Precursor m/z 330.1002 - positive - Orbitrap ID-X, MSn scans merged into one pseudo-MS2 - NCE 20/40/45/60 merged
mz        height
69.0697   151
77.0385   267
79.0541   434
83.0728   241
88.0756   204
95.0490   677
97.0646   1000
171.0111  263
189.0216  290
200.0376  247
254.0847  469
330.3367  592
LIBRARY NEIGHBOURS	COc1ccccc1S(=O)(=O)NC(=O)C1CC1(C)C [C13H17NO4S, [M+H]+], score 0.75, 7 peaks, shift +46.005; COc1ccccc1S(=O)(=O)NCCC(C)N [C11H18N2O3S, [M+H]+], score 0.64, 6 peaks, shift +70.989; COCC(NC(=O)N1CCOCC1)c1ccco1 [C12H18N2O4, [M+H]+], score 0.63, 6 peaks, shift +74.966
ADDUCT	[M+H]+
CANDIDATE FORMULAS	C14H19NO6S (-1.2 ppm), C9H18Cl2FN7O (-1.4 ppm), C10H16ClN9S (-2.6 ppm), C9H13FN9O2P (+4.7 ppm), C7H16F5N5O2S (-4.8 ppm); 27 CHNOPSFCl formulas within 5 ppm
FORMULA	C14H19NO6S
FRAGMENTS	254.0847 C12H16NO3S+; 200.0376 C8H10NO3S+; 189.0216 C7H9O4S+; 171.0111 C7H7O3S+; 97.0646 C6H9O+; 95.0490 C6H7O+; 79.0541 C6H7+; 77.0385 C6H5+
DIAGNOSTIC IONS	77.0385 = phenyl
RDBE	6
SMILES	COc1ccccc1S(=O)(=O)NCC1(C(=O)O)CCOCC1
